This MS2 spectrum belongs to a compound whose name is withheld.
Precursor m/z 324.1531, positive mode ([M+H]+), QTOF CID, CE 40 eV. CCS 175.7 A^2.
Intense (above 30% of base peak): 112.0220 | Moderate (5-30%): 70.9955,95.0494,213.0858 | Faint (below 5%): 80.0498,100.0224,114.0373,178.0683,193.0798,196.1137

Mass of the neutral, [M+H]+ basis: 324.1531 - 1.0073 = 323.1458 Da
Elemental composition C16H22FN3OS (-2.9 ppm, RDBE 7), picked from 35 formulas within 10 ppm.
Proposed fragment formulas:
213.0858 C10H14FN2S+, loss of C6H9NO
193.0798 C10H13N2S+, loss of C6H10FNO
112.0220 C5H6NS+, loss of C11H17FN2O
95.0494 C6H7O+, loss of C10H16FN3S
Annotated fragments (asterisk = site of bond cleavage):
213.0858 *CC1CC(F)CN1Cc1csc(C)n1
193.0798 *CC1CC(*)CN1Cc1csc(C)n1
112.0220 *Cc1csc(C)n1
95.0494 *C(=O)C1=CCCC1
Structure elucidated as Cc1nc(CN2CC(F)CC2CNC(=O)C2=CCCC2)cs1; its formula is C16H22FN3OS.
